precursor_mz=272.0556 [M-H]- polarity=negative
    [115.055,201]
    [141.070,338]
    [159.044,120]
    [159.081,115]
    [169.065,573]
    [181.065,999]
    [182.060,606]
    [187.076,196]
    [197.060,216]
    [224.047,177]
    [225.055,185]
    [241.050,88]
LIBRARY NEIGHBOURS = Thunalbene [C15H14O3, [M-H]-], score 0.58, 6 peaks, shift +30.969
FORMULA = C14H11NO5
FRAGMENTS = 197.060 C13H9O2-; 181.065 C13H9O-; 169.065 C12H9O-
RDBE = 10
GROUPS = ketone, phenol, nitro, benzene ring
SMILES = Cc1ccc(C(=O)c2cc(O)c(O)c([N+](=O)[O-])c2)cc1
NAME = Tolcapone
INSTRUMENT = Orbitrap ID-X
COLLISION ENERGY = 60% (normalized)
